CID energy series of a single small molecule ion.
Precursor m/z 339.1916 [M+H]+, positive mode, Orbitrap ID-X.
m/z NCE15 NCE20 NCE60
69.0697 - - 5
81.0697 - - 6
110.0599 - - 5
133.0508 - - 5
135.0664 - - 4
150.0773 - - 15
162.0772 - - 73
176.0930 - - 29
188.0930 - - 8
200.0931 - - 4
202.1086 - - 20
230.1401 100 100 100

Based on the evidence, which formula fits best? C18H22N6O
Proposed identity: 9-methyl-6-(4-{[(3-methylpyridin-4-yl)oxy]methyl}piperidin-1-yl)-9H-purine
Structure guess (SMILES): Cc1cnccc1OCC1CCN(c2ncnc3c2ncn3C)CC1
